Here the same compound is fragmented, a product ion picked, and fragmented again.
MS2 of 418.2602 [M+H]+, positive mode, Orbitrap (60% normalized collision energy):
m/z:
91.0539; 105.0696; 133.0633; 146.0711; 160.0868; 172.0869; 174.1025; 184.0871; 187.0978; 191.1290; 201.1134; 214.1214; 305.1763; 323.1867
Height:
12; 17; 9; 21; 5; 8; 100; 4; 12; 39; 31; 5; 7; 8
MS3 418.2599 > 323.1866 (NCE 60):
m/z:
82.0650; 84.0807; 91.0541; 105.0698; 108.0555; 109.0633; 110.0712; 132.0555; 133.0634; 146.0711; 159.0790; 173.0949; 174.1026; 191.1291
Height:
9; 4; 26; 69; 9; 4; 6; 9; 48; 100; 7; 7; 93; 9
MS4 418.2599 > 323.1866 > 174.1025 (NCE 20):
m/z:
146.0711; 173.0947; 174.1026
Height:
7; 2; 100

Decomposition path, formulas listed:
C25H32N5O+ -(C6H9N)-> C19H23N4O+ -(C9H11NO)-> C10H12N3+
So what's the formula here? C25H31N5O. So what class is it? Piperidines. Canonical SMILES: O=C(CCc1ccccc1)N1CCCC2(C1)Nc1cccnc1N=C2NC1CCCC1.
